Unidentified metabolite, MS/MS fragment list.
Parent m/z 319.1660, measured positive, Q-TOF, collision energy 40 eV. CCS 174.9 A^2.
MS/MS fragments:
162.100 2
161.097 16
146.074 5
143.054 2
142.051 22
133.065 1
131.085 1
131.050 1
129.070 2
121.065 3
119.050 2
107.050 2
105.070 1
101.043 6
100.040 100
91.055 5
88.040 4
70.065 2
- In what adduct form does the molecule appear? [M+H]+
- What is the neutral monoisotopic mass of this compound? 318.1580
- What's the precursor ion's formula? C17H23N2O4+
- Peak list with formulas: 161.097 C11H13O+, 142.051 C6H8NO3+, 100.040 C4H6NO2+
- Fragment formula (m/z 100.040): C4H6NO2+
- What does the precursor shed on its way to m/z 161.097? C6H10N2O3
- Class-specific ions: 91.055 = benzyl/tropylium, 70.065 = pyrrolinium (proline/pyrrolidine immonium)
- What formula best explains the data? C17H22N2O4
- Total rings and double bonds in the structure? 8
- Anyone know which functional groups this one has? amide; methoxy; carbamate; benzene ring; pyrrolidine
- Give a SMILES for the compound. COc1ccc(C2CCCN2C(=O)CCN2CCOC2=O)cc1
